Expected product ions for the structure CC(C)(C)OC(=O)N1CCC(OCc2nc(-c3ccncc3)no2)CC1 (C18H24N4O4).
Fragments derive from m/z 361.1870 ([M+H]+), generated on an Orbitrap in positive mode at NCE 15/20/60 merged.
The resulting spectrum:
S, above 30% of base peak: [305.125 [C14H17N4O4+] 261.135 [C13H17N4O2+] 105.045 [C6H5N2+] 84.081 [C5H10N+]]
M, 5-30%: [178.061 [C8H8N3O2+] 56.050 [C3H6N+] 121.040 [C6H5N2O+] 287.115 [C14H15N4O3+] 55.054 [C4H7+]]
W, below 5%: [120.056 [C6H6N3+] 67.054 [C5H7+] 82.065 [C5H8N+] 128.071 [C6H10NO2+] 42.034 [C2H4N+] 132.056 [C7H6N3+]]
